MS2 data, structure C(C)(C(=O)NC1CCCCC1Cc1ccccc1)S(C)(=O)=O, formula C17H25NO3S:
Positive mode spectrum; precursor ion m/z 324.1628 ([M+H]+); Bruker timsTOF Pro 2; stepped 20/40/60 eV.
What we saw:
65.0393 | 0.020 = C5H5+ / 81.0701 | 0.058 = C6H9+ / 91.0545 | 1.000 = C7H7+ / 95.0858 | 0.087 = C7H11+ / 105.0702 | 0.168 = C8H9+ / 117.0701 | 0.045 = C9H9+ / 135.0113 | 0.051 = C4H7O3S+ / 152.0380 | 0.345 = C4H10NO3S+ / 173.1329 | 0.134 = C13H17+ / 324.1628 | 0.036 = C17H26NO3S+
